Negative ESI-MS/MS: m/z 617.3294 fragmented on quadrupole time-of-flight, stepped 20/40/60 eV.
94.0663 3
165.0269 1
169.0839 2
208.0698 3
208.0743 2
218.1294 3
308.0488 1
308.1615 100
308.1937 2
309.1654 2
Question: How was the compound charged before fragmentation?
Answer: [2M-H]-
Question: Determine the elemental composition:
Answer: C15H23N3O4
Question: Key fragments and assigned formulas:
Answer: 308.1615 C15H22N3O4-, 94.0663 C6H8N-
Question: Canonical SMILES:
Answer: CC1(C)C(OCC)CC1(NC(=O)c1cc(C)nn1C)C(=O)O
Question: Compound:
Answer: 1-(1,3-dimethyl-1H-pyrazole-5-amido)-3-ethoxy-2,2-dimethylcyclobutane-1-carboxylic acid
